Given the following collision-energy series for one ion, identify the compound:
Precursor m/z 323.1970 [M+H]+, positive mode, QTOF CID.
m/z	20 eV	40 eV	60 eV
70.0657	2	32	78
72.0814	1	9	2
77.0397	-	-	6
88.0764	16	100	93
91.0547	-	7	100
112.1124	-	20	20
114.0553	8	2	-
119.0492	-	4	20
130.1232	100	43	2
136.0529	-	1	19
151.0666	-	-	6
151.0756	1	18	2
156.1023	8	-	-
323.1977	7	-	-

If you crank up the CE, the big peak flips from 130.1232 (C7H16NO+) to 91.0547 (C7H7+).
fragments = 151.0756 C9H11O2+; 136.0529 C8H8O2+; 130.1232 C7H16NO+; 119.0492 C8H7O+; 112.1124 C7H14N+; 91.0547 C7H7+; 88.0764 C4H10NO+; 70.0657 C4H8N+
formula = C17H26N2O4
smiles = COc1cc(CCNC(=O)N2CCC(C)OC(C)C2)ccc1O
